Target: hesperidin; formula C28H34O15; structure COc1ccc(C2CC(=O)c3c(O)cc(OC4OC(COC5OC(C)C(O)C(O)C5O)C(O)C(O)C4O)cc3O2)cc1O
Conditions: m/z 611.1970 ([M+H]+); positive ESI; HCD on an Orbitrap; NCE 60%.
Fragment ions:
57.0334 13 C3H5O+
67.0177 4 C4H3O+
69.0334 3 C4H5O+
71.0490 54 C4H7O+
85.0282 48 C4H5O2+
135.0440 6 C8H7O2+
137.0595 4 C8H9O2+
145.0283 6 C9H5O2+
149.0596 6 C9H9O2+
153.0180 100 C7H5O4+
163.0389 11 C9H7O3+
171.0288 32 C7H7O5+
177.0546 69 C10H9O3+
179.0338 9 C9H7O4+
195.0287 9 C9H7O5+
303.0864 5 C16H15O6+
